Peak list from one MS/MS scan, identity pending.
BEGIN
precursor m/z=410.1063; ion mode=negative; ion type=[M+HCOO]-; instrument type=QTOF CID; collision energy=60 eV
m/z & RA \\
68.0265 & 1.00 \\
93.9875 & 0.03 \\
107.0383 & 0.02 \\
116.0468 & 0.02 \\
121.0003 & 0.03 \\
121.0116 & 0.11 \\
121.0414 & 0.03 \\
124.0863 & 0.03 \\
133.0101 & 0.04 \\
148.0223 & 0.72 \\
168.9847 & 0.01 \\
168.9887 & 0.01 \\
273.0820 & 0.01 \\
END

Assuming [M+HCOO]-, subtracting the adduct gives 410.1063 - 44.9982 = 365.1081 Da for the neutral.
Mass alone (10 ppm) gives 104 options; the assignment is C16H20ClN5OS, error +1.1 ppm, RDBE 9.
Working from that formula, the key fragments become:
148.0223 C8H6NS-, loss of C9H15ClN4O3
133.0101 C8H5S-, loss of C9H16ClN5O3
124.0863 C6H10N3-, loss of C11H11ClN2O3S
121.0116 C7H5S-, loss of C10H16ClN5O3
93.9875 C5H2S-, loss of C12H19ClN5O3
68.0265 C2H2N3-, loss of C15H19ClN2O3S
Bond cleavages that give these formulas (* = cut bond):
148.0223 *NC1CCCc2sc(*)cc21
133.0101 *c1cc2c(s1)CCCC2*
68.0265 *n1cncn1
This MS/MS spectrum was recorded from O=C(NC1CCCc2sc(Cl)cc21)N1CCCC(n2cncn2)C1, which has the formula C16H20ClN5OS.
